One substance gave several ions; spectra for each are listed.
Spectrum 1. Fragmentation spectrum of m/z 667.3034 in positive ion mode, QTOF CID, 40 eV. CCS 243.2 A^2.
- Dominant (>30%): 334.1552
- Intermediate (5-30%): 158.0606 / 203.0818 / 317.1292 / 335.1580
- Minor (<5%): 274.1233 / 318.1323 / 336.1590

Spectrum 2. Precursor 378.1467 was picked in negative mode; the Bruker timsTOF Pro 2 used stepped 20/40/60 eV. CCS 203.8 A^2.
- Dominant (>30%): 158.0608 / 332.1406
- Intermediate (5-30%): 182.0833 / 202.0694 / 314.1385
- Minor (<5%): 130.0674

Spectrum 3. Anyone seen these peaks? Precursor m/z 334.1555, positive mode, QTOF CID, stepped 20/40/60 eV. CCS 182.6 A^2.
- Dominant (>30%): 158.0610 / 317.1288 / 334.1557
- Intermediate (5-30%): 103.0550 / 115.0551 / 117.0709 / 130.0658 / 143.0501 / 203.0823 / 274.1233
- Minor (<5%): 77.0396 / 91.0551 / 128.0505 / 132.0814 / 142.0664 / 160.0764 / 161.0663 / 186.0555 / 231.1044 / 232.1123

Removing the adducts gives 333.1481 from 667.3034 as [2M+H]+; 333.1485 from 378.1467 as [M+HCOO]-; 333.1482 from 334.1555 as [M+H]+.
1. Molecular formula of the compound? C20H19N3O2
2. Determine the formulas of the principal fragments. from the [2M+H]+ precursor, 334.1552 C20H20N3O2+, 317.1292 C20H17N2O2+, 203.0818 C11H11N2O2+, 158.0606 C10H8NO+
3. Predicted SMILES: Cn1cc(C(=O)N2CCc3c(cccc3C(N)=O)C2)c2ccccc21
